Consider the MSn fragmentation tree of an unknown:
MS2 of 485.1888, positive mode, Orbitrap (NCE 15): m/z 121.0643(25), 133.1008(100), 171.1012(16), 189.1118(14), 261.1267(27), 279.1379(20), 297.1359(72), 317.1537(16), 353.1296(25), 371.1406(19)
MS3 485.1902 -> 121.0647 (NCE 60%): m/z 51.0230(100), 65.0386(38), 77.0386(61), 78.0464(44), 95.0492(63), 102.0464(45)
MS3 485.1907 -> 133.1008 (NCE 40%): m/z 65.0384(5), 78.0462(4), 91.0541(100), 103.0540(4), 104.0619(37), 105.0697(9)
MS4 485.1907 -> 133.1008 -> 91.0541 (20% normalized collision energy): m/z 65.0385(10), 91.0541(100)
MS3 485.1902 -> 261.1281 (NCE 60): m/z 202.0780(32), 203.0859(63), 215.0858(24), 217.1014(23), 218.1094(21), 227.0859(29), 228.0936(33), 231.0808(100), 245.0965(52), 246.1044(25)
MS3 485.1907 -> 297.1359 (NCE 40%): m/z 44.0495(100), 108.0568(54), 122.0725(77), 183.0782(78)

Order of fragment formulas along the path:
C25H32ClF2O5+ -(C17H23ClF2O4)-> C8H9O+
C25H32ClF2O5+ -(C15H19ClF2O5)-> C10H13+ -(C3H6)-> C7H7+
C25H32ClF2O5+ -(C9H14ClFO3)-> C16H18FO2+
Q: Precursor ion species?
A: [M+H]+
Q: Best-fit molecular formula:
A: C25H31ClF2O5
Q: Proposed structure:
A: CCC(=O)OC1(C(=O)CCl)C(C)CC2C3CC(F)C4=CC(=O)C=CC4(C)C3(F)C(O)CC21C
Q: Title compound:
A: Halobetasol propionate
